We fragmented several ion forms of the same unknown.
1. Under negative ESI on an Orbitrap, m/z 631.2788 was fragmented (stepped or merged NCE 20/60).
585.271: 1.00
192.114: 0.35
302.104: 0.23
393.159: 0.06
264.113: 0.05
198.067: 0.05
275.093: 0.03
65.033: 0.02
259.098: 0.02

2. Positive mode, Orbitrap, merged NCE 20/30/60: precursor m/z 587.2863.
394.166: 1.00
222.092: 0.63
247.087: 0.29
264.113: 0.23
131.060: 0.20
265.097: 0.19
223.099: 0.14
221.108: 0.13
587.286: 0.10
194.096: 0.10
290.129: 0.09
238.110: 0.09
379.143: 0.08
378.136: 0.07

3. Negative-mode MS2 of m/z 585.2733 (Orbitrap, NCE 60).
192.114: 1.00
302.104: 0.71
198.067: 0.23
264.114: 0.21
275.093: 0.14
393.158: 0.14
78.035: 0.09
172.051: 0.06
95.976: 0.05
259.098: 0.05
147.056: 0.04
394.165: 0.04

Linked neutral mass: 586.2806 from 631.2788 as [M+HCOO]-, 586.2790 from 587.2863 as [M+H]+, 586.2806 from 585.2733 as [M-H]-
formula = C34H34N8O2
fragments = from the [M-H]- precursor, 302.104 C17H12N5O-; 275.093 C16H11N4O-; 264.114 C16H14N3O-; 192.114 C10H14N3O-; 78.035 C5H4N-
smiles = Cc1ccc(NC(=O)c2ccc(CN(CCN(C)C)C(=O)c3cccnc3)cc2)cc1Nc1nccc(-c2cccnc2)n1
name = PDGFRalpha kinase inhibitor 1
